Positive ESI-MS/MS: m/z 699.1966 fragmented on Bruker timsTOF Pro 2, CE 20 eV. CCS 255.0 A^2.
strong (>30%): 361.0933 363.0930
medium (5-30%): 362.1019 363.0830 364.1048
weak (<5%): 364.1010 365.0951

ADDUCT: [2M+Na]+
FORMULA: C16H19ClN2O4
RDBE: 8
